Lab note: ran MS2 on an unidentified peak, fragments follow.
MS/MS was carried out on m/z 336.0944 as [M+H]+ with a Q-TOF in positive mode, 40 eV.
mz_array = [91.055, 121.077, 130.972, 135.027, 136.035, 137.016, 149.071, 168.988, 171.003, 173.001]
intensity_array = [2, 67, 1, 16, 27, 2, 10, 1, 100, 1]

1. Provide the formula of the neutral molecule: C16H18ClN3OS
2. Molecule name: N-(2-chloro-4,5,6,7-tetrahydro-1-benzothiophen-4-yl)-3-(2-methylpyrimidin-4-yl)propanamide
3. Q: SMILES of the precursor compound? Cc1nccc(CCC(=O)NC2CCCc3sc(Cl)cc32)n1
